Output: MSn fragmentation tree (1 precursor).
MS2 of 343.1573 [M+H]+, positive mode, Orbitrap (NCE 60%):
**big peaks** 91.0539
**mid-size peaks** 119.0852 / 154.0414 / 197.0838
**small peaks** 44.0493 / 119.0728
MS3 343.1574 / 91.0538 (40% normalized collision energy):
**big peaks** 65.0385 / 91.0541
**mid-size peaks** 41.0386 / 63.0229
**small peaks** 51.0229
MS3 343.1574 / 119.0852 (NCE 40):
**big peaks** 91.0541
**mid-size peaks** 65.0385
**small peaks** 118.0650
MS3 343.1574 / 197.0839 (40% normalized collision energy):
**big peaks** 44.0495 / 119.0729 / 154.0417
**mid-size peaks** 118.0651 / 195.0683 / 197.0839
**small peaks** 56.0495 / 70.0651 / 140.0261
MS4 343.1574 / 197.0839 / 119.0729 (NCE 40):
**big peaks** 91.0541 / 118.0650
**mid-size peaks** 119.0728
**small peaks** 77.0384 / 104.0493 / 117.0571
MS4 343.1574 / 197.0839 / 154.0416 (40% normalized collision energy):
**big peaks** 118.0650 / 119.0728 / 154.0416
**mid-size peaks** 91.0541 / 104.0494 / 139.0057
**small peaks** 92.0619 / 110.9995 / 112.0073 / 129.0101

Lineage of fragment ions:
C20H24ClN2O+, minus C13H17ClN2O gives C7H7+
C20H24ClN2O+, minus C11H13ClN2O gives C9H11+
C20H24ClN2O+, minus C10H10O gives C10H14ClN2+, minus C2H5ClN gives C8H9N+
C20H24ClN2O+, minus C10H10O gives C10H14ClN2+, minus C2H5N gives C8H9ClN+
Question: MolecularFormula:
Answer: C20H23ClN2O
Question: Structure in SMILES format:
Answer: CCC(C(=O)N1CCN(c2cccc(Cl)c2)CC1)c1ccccc1
